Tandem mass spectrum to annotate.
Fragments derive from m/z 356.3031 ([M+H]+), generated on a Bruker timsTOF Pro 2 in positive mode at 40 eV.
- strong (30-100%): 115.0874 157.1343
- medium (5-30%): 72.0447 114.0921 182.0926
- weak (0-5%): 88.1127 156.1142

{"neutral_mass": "355.2947", "fragments": "182.0926 C8H12N3O2+, 157.1343 C8H17N2O+, 115.0874 C5H11N2O+, 114.0921 C6H12NO+, 72.0447 C3H6NO+", "formula": "C18H37N5O2", "rdbe": "3", "name": "N-ethyl-4-(2-{[ethyl(propan-2-yl)carbamoyl]amino}ethyl)-N-(propan-2-yl)piperazine-1-carboxamide", "smiles": "C(=O)(N1CCN(CCNC(=O)N(CC)C(C)C)CC1)N(CC)C(C)C"}
